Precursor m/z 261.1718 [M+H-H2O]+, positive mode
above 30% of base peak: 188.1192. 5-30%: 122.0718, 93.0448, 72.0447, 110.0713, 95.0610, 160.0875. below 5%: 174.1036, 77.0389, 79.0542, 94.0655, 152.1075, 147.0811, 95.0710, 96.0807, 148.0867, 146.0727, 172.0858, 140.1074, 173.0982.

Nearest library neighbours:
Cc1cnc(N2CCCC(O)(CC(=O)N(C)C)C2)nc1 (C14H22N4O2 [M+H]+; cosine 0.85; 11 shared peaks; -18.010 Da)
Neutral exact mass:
278.1743
Which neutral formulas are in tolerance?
C11H23FN4O3 (-1.2 ppm), C14H22N4O2 (+2.9 ppm), C11H26N4O2S (-9.2 ppm); 8 CHNOPSFCl formulas within 10 ppm
Assigned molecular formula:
C14H22N4O2
List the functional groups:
amide, alcohol, piperidine
Structure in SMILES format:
Cc1nccnc1N1CCCC(O)(CC(=O)N(C)C)C1
Which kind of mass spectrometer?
Bruker timsTOF Pro 2
Collision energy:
40 eV
Collision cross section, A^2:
156.4
